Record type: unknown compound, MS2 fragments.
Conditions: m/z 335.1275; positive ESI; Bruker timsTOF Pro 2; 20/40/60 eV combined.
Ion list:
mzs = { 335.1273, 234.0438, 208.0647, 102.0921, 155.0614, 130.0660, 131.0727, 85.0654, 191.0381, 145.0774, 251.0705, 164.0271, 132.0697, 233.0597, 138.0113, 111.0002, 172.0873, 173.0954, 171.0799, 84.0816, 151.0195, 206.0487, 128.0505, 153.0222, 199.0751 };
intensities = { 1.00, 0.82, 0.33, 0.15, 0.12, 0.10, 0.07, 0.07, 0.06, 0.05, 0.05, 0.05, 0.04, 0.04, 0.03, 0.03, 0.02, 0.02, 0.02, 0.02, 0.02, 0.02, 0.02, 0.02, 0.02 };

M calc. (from [M+H]+): 335.1275 - 1.0073 = 334.1202 Da
76 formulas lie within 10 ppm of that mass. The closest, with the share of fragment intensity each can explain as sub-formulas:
C16H19ClN4O2 +1.7 ppm, 99%
C15H19N4O3P +2.2 ppm, 100%
C14H15FN6O3 +3.8 ppm, 100%
C14H23FN2O2S2 +5.2 ppm, 83%
Fragments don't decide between C16H19ClN4O2 and C15H19N4O3P here. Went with C16H19ClN4O2 (+1.7 ppm, RDBE 9).
Identify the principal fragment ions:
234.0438 C11H9ClN3O+, loss of C5H11NO
208.0647 C10H11ClN3+, loss of C6H9NO2
191.0381 C10H8ClN2+, loss of C6H12N2O2
102.0921 C5H12NO+, loss of C11H8ClN3O
85.0654 C5H9O+, loss of C11H11ClN4O
Compound: Cc1cn(-c2ccccc2Cl)nc1NC(=O)NC1CCCOC1; Formula: C16H19ClN4O2
Caveat: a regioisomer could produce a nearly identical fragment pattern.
